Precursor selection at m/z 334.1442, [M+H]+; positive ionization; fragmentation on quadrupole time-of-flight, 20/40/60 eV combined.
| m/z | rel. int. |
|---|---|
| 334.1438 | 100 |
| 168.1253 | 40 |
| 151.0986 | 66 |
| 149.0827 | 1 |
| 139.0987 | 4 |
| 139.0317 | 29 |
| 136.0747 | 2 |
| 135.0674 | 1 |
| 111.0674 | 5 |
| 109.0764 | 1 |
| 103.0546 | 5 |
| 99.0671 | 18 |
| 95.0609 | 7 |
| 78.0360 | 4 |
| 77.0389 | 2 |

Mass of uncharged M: 333.1356. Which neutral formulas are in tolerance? C13H21ClFN5O2 (+0.4 ppm), C14H19N7OS (-0.8 ppm), C16H20ClN5O (+3.9 ppm), C12H26F2NO3PS (+9.1 ppm); 55 CHNOPSFCl formulas within 10 ppm. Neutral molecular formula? C16H20ClN5O. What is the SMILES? Cc1cccc(CC(=O)N2CCCC2c2nc(N)n(C)n2)c1Cl.
